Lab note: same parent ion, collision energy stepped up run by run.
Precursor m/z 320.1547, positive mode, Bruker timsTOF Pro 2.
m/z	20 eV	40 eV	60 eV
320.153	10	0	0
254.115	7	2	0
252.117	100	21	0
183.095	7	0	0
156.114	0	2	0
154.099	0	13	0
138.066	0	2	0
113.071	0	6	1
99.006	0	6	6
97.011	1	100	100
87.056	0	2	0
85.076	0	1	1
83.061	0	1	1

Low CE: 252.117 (C12H18N3OS+) most intense. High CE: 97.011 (C5H5S+) most intense.
adduct: [M+H]+
fragments: 252.117 C12H18N3OS+, 154.099 C7H12N3O+, 97.011 C5H5S+
formula: C15H21N5OS
smiles: O=C(NCCn1ccnc1)N1CCN(Cc2ccsc2)CC1
